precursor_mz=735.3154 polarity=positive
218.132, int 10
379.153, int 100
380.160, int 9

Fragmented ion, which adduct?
[2M+Na]+
Neutral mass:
356.1649
Chemical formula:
C19H21FN4O2
MS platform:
Bruker timsTOF Pro 2
Energy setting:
20/40/60 eV combined
